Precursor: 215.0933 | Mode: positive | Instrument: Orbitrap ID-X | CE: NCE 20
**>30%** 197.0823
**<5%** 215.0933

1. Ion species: [M+H]+
2. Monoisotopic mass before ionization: 214.0855
3. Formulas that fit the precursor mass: C11H10N4O (+2.6 ppm), C8H11FN4O2 (-2.7 ppm), C7H15FO6 (+3.5 ppm), C11H18S2 (+4.8 ppm)
4. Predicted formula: C11H10N4O
5. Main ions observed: 197.0823 C11H9N4+
6. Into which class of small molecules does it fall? Anilides
7. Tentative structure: Nc1ccccc1NC(=O)c1cnccn1
8. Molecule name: BG45
